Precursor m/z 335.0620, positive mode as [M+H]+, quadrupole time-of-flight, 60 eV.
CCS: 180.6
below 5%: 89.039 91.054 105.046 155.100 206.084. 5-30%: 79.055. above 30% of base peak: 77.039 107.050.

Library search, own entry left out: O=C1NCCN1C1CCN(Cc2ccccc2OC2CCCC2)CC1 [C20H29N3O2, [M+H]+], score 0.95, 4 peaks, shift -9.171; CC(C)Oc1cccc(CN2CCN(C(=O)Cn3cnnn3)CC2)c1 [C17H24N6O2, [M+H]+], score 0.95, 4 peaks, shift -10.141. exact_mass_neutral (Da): 334.0543. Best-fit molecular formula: C16H15ClN2O2S. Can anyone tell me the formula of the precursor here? C16H16ClN2O2S+. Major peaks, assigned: 79.055 C6H7+; 77.039 C6H5+. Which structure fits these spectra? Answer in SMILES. CCS(=O)(=O)c1ccc(CNc2c(Cl)cccc2C#N)cc1.
